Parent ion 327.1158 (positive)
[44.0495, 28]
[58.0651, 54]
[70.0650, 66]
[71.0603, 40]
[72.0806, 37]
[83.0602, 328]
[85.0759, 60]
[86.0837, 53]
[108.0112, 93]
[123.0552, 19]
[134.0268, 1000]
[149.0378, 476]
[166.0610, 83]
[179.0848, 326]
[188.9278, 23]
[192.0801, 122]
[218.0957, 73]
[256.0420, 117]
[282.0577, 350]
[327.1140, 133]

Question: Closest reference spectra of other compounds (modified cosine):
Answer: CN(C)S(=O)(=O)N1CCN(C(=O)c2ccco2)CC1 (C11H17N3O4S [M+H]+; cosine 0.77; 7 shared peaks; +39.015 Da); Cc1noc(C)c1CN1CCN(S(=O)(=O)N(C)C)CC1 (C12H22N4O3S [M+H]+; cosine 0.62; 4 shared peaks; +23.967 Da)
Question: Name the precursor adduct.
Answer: [M+H]+
Question: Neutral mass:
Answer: 326.1082
Question: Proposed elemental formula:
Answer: C10H22N4O4S2
Question: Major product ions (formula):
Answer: 282.0577 C8H16N3O4S2+; 149.0378 C4H9N2O2S+; 134.0268 C4H8NO2S+
Question: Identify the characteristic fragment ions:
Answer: 70.0650 = pyrrolinium (proline/pyrrolidine immonium)
Question: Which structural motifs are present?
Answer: sulfonamide; piperazine; pyrrolidine
Question: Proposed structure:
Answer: CN(C)S(=O)(=O)N1CCN(S(=O)(=O)N2CCCC2)CC1
Question: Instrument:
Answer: Orbitrap ID-X
Question: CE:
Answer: NCE 30%
